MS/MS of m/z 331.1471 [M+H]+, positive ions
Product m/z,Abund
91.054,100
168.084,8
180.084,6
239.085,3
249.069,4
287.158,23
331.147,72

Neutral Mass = 330.1402
Candidate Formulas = C18H22N2O2S (-1.1 ppm), C12H21F3N2O5 (-1.3 ppm), C9H24FN6O2PS (-1.5 ppm), C13H25F2O5P (-2.9 ppm), C15H23FN2O3S (-4.6 ppm); 28 CHNOPSFCl formulas within 5 ppm
Formula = C18H22N2O2S
Precursor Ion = C18H23N2O2S+
Diagnostic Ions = 91.054 = benzyl/tropylium
Smiles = c1sc(CNC(=O)OCc2ccccc2)nc1C1CCCCC1
Instrument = Orbitrap ID-X
Collision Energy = NCE 20%
